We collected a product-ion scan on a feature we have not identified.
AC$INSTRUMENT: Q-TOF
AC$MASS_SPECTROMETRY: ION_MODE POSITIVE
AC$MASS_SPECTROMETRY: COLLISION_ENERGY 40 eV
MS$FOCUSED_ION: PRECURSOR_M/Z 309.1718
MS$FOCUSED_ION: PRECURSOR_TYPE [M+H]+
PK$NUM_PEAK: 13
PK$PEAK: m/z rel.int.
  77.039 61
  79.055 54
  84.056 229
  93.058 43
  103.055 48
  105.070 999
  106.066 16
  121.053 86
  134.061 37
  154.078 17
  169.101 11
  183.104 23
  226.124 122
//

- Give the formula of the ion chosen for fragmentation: C18H21N4O+
- What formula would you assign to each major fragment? 226.124 C15H16NO+; 105.070 C8H9+; 84.056 C3H6N3+
- Which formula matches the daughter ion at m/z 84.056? C3H6N3+
- Notable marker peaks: 77.039 = phenyl
- Which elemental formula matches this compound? C18H20N4O
- Notes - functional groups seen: aniline nitrogen; benzene ring
- Connectivity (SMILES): n1cnn(C)c1CNc1cccc(OCc2cccc(C)c2)c1
